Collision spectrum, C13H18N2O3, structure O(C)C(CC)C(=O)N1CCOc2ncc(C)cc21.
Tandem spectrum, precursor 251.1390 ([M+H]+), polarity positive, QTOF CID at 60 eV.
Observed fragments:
ion at 77.0388, 15 <C6H5+>
ion at 80.0498, 100 <C5H6N+>
ion at 92.0498, 37 <C6H6N+>
ion at 94.0658, 17 <C6H8N+>
ion at 95.0610, 14 <C5H7N2+>
ion at 106.0657, 14 <C7H8N+>
ion at 108.0446, 14 <C6H6NO+>
ion at 109.0525, 18 <C6H7NO+>
ion at 117.0452, 16 <C7H5N2+>
ion at 118.0527, 17 <C7H6N2+>
ion at 133.0764, 13 <C8H9N2+>
ion at 151.0875, 20 <C8H11N2O+>
CCS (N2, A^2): 156.0
